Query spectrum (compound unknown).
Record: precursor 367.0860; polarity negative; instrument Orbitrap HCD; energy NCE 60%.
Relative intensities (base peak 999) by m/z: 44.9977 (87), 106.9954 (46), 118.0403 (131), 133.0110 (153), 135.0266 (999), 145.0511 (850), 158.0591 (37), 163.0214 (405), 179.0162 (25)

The [M+HCOO]- assignment implies a neutral mass of 367.0860 - 44.9982 = 322.0878 Da.
Candidate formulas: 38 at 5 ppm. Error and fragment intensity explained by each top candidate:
C12H14F4N4S +0.8 ppm, 100%
C10H11FN10S +1.6 ppm, 100%
C17H14N4OS -3.2 ppm, 100%
C9H16ClFN8S -4.1 ppm, 100%
C10H19N4O4PS +4.1 ppm, 100%
Equally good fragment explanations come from C17H14N4OS and C12H14F4N4S. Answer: C17H14N4OS, with -3.2 ppm error and RDBE 13.
Top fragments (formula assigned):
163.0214 C9H7OS-, loss of C9H8N4O2
145.0511 C7H5N4-, loss of C11H10O3S
135.0266 C8H7S-, loss of C10H8N4O3
133.0110 C8H5S-, loss of C10H10N4O3
106.9954 C6H3S-, loss of C12H12N4O3
Interpreted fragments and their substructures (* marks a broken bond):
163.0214 *C(c1ccsc1)c1ccco1
145.0511 *Nc1ncnc2ncccc12
106.9954 *CC(*)c1ccsc1
Formula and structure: C17H14N4OS; N(CC(c1ccsc1)c1ccco1)c1ncnc2ncccc12
